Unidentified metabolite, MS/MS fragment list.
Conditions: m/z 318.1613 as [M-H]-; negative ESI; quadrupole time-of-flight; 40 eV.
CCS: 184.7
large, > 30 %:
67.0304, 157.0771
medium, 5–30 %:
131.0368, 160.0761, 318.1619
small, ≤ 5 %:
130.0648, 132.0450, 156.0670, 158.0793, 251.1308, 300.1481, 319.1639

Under [M-H]-, neutral M equals 318.1613 + 1.0073 = 319.1686 Da.
Formula: C20H21N3O, +0.4 ppm, RDBE 12 (one of 22 candidates at 10 ppm).
Annotated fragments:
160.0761 C10H10NO-, loss of C10H10N2
157.0771 C10H9N2-, loss of C10H11NO
156.0670 C10H8N2-, loss of C10H12NO
131.0368 C8H5NO-, loss of C12H15N2
67.0304 C3H3N2-, loss of C17H17NO
These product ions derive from CCCc1ccccc1NC(=O)c1cccc(Cn2ccnc2)c1, molecular formula C20H21N3O.
